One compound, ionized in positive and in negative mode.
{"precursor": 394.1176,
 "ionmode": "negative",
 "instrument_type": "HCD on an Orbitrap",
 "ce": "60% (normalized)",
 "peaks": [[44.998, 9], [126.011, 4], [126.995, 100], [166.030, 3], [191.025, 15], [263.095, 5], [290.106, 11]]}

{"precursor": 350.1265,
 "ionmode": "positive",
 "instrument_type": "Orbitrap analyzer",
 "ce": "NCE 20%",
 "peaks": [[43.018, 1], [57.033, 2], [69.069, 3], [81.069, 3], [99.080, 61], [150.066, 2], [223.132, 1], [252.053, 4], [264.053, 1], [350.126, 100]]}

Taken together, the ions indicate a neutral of 349.1194 from 394.1176 as [M+HCOO]-; 349.1192 from 350.1265 as [M+H]+.
formula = C17H20ClN3O3
fragments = from the [M+H]+ precursor, 252.053 C11H11ClN3O2+; 99.080 C6H11O+; 81.069 C6H9+; 69.069 C5H9+
smiles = O=C(COc1ccc(Cl)cc1)Nc1cnn(CC2CCOCC2)c1
